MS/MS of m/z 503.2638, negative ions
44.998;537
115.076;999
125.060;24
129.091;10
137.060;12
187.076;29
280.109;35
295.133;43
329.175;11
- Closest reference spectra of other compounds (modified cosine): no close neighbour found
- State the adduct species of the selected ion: [M+HCOO]-
- Formulas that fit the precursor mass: C28H39FO2S (+0.3 ppm), C13H32F6N10O (-1.9 ppm), C27H38O6 (-2.7 ppm), C21H42ClF2N2O2P (+3.4 ppm); 54 CHNOPSFCl formulas within 5 ppm
- Neutral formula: C27H38O6
- Product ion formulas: 295.133 C19H19O3-; 115.076 C6H11O2-; 44.998 CHO2-
- Is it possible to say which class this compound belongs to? Lipids and lipid-like molecules > Steroids and steroid derivatives > Pregnane steroids
- Substructures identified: ester; ketone; alcohol; steroid-type tetracycle
- Which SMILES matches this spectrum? CC(C)(C)CC(=O)OCC(=O)C1(O)CCC2C3CCC4=CC(=O)C=CC4(C)C3C(O)CC21C
- Library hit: prednisolone tebutate
- Instrument: Orbitrap ID-X
- Which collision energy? NCE 60%
